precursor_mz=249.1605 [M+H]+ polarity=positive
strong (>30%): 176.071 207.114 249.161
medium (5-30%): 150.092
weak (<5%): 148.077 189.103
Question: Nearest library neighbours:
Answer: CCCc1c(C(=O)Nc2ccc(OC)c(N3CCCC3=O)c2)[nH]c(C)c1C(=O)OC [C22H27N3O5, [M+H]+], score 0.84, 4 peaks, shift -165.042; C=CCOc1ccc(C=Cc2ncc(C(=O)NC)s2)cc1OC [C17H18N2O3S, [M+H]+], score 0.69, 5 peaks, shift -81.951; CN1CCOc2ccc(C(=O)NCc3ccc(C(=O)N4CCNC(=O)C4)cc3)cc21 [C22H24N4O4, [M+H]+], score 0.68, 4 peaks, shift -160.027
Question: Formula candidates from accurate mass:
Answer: C7H20N8S (+0.2 ppm), C11H21FN2O3 (-1.6 ppm), C14H20N2O2 (+3.0 ppm), C12H25O3P (-3.7 ppm), C7H17FN8O (+9.2 ppm); 7 CHNOPSFCl formulas within 10 ppm
Question: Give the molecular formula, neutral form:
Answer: C14H20N2O2
Question: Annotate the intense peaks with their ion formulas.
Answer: 207.114 C11H15N2O2+, 189.103 C11H13N2O+, 176.071 C10H10NO2+, 150.092 C9H12NO+
Question: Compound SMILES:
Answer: CC(=O)Nc1cc(C(=O)N(C)C(C)C)ccc1C
Question: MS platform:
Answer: Bruker timsTOF Pro 2
Question: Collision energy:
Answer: 20 eV
Question: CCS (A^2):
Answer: 159.5
